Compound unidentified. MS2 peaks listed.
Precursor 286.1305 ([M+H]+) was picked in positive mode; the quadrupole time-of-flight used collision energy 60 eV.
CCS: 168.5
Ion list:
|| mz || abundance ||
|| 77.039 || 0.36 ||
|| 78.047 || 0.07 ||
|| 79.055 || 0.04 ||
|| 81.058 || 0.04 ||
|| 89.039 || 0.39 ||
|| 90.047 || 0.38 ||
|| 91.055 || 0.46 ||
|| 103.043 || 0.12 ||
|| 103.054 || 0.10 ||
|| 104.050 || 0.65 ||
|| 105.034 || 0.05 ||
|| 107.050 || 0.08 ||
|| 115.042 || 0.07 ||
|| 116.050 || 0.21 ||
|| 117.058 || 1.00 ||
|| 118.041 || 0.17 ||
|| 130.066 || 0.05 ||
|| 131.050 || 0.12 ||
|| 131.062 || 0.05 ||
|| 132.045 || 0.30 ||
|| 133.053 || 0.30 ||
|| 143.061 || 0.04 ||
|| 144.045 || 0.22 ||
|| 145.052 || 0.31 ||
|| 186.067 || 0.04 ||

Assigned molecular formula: C14H15N5O2. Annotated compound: 5-ethyl-3-{[4-(2-methoxyphenyl)-1H-1,2,3-triazol-1-yl]methyl}-1,2,4-oxadiazole. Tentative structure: CCc1nc(Cn2cc(-c3ccccc3OC)nn2)no1.
